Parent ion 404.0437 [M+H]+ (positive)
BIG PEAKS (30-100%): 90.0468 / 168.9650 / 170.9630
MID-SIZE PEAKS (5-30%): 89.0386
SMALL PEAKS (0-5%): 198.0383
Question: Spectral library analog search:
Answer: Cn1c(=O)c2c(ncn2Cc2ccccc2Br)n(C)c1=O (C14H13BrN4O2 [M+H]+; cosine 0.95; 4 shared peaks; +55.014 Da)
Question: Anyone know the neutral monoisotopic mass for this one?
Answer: 403.0354
Question: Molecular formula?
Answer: C18H18BrN3OS
Question: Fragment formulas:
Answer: 168.9650 C7H6Br+, 90.0468 C7H6+, 89.0386 C7H5+
Question: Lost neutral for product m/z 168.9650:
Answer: C11H13N3OS
Question: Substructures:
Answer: amide; nitrile; thioether; benzene ring; pyridine; aryl bromide
Question: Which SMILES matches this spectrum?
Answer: c1(Br)ccc(CSc2ncccc2C(=O)NCC(C)(C)C#N)cc1
Question: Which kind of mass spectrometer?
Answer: Bruker timsTOF Pro 2
Question: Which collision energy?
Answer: 60 eV
Question: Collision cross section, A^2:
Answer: 188.9
